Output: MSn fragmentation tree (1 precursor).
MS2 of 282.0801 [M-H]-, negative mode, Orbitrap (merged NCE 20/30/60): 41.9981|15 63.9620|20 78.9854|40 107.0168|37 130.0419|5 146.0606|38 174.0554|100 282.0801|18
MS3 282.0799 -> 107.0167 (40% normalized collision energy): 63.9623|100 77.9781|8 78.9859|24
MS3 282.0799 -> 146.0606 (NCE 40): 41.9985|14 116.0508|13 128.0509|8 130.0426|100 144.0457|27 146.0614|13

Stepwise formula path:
C13H16NO4S- -(C10H9NO2)-> C3H7O2S-
C13H16NO4S- -(C4H8O3S)-> C9H8NO-
1. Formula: C13H17NO4S
2. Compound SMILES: CC(C(=O)NC1c2ccccc2CC1O)S(C)(=O)=O
